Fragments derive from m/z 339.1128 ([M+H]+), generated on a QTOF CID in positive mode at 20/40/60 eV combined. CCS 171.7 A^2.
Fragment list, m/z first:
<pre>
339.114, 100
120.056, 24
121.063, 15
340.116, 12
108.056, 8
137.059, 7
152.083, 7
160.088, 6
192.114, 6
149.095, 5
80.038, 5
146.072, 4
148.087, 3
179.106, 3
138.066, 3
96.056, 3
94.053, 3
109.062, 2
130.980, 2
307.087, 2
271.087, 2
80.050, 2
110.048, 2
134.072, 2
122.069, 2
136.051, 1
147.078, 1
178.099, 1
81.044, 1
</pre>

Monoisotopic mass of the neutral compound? 338.1049
The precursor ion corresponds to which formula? C14H19N4O4S+
Give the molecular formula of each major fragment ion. 152.083 C7H10N3O+; 120.056 C6H6N3+; 108.056 C5H6N3+
Assignment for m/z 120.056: C6H6N3+
Seeing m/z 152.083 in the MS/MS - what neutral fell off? C7H9NO3S
Candidate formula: C14H18N4O4S
Hydrogen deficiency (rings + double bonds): 8
Substructures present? methoxy, aniline nitrogen, sulfonamide, pyrrolidine, furan, pyrimidine
Canonical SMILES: COC1CC(CNS(=O)(=O)c2ccco2)N(c2ccncn2)C1
